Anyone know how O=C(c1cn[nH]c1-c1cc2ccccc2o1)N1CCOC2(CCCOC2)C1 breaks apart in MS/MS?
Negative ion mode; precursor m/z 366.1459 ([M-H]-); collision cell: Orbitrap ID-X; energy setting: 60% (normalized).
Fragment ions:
65.0141 (12), 65.9981 (17), 117.0342 (5), 142.0294 (10), 154.0298 (14), 154.0420 (90), 181.0403 (25), 182.0243 (20), 182.0478 (11), 183.0559 (100), 209.0351 (65), 211.0509 (7), 223.0507 (4), 223.0875 (4), 251.0822 (5), 366.1459 (38)
